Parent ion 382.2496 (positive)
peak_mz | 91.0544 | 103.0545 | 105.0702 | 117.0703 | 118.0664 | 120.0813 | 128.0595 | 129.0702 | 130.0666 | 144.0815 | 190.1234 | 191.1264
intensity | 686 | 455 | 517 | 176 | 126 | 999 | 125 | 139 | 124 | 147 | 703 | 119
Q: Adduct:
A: [M+H]+
Q: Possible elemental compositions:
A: C16H31N9S (0.0 ppm), C23H31N3O2 (+1.8 ppm), C15H36ClN7S (-4.8 ppm), C20H35N3O2S (-7.0 ppm); 33 CHNOPSFCl formulas within 10 ppm
Q: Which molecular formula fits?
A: C23H31N3O2
Q: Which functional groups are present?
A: tertiary amine; urea; benzene ring; morpholine
Q: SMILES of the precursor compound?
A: CC(CCc1ccccc1)NC(=O)NC(CN1CCOCC1)c1ccccc1
Q: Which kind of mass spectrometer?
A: Bruker timsTOF Pro 2
Q: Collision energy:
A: 60 eV
Q: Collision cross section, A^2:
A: 193.3
